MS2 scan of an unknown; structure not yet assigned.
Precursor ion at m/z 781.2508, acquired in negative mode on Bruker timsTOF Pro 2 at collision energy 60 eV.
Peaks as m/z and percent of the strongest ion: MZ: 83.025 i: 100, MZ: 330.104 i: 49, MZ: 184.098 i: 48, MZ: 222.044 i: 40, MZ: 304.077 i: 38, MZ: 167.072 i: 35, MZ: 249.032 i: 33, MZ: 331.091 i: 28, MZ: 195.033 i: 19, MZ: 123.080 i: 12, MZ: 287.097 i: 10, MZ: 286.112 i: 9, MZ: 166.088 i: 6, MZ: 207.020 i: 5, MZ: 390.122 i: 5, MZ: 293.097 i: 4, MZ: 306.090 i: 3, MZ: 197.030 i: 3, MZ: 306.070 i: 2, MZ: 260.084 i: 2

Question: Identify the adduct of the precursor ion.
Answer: [2M-H]-
Question: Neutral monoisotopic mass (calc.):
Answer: 391.1299
Question: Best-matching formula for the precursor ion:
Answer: C38H43Cl2N6O8-
Question: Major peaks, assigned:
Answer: 222.044 C10H9ClN3O-; 195.033 C9H8ClN2O-; 184.098 C9H14NO3-; 167.072 C9H11O3-; 83.025 C3H3N2O-
Question: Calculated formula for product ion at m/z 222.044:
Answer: C10H9ClN3O-
Question: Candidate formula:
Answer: C19H22ClN3O4
Question: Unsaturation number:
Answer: 10
Question: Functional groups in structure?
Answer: carboxylic acid; amide; benzene ring; aryl chloride
Question: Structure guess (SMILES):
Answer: Cc1nc(C(NC(=O)CC2CCC(C(=O)O)CC2)c2ccc(Cl)cc2)no1
